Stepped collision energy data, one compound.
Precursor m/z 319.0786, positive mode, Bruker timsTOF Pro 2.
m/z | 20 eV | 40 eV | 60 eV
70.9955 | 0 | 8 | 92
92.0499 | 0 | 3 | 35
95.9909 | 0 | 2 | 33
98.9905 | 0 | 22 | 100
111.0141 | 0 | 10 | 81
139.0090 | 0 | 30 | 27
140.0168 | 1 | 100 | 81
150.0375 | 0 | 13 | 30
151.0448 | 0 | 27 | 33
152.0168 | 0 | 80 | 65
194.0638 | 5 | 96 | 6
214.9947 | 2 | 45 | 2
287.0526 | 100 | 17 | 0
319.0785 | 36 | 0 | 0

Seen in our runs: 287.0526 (C11H15N2O3S2+) tops the low-energy scan, 98.9905 (C4H3OS+) tops the high-energy scan.
ADDUCT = [M+H]+
FRAGMENTS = 287.0526 C11H15N2O3S2+; 214.9947 C7H7N2O2S2+; 152.0168 C7H6NOS+; 140.0168 C6H6NOS+; 139.0090 C6H5NOS+; 111.0141 C5H5NS+; 98.9905 C4H3OS+; 95.9909 C4H2NS+
FORMULA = C12H18N2O4S2
SMILES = O=S(=O)(NCCc1nc(C(=O)OC)c(C)s1)C1(C)CC1
NAME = methyl 5-methyl-2-[2-(1-methylcyclopropanesulfonamido)ethyl]-1,3-thiazole-4-carboxylate
